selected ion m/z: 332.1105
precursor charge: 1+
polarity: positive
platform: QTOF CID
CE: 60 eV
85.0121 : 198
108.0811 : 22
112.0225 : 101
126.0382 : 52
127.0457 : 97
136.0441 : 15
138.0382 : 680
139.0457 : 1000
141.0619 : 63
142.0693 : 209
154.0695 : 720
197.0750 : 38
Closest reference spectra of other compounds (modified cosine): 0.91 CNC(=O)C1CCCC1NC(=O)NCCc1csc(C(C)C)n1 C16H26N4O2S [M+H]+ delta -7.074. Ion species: [M+H]+. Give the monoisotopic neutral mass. 331.1024. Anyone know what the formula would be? C13H21N3O3S2. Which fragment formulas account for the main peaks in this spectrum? 154.0695 C8H12NS+, 142.0693 C7H12NS+, 139.0457 C7H9NS+, 138.0382 C7H8NS+, 112.0225 C5H6NS+. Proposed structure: C1C(NC(=O)NCCc2csc(C(C)C)n2)CCS1(=O)=O.
